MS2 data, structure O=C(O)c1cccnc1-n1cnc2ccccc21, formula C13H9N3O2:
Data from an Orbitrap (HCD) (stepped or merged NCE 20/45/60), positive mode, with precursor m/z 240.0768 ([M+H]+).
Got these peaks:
mz_array <- c(51.0228, 65.0384, 78.0336, 92.0493, 96.0442, 112.0391, 119.0602, 140.0495, 167.0604, 169.0760, 193.0635, 194.0712, 196.0867, 222.0661, 240.0765)
intensity_array <- c(3, 5, 11, 6, 20, 4, 4, 5, 8, 3, 3, 14, 38, 27, 100)
label <- c(NA, NA, "C5H4N+", NA, "C5H6NO+", NA, "C7H7N2+", NA, NA, NA, "C12H7N3+", "C12H8N3+", "C12H10N3+", "C13H8N3O+", "C13H10N3O2+")
